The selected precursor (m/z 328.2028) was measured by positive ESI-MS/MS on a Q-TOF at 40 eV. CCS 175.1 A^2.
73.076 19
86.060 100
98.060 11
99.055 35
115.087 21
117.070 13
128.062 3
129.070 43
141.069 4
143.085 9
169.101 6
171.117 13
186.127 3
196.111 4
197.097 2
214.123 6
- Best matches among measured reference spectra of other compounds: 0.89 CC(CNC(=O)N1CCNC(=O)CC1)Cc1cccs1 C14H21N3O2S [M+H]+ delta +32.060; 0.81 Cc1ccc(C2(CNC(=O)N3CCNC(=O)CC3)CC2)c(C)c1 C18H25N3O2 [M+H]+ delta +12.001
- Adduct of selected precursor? [M+H]+
- Which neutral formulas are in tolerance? C14H28F3N3S (-0.2 ppm), C13H31Cl2N5 (-0.4 ppm), C19H25N3O2 (+2.6 ppm), C16H29N3O2S (-7.7 ppm); 28 CHNOPSFCl formulas within 10 ppm
- Elemental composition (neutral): C19H25N3O2
- What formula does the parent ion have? C19H26N3O2+
- Best-matching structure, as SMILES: O=C1CCN(C(=O)NCC2CC23CCCc2ccccc23)CCN1
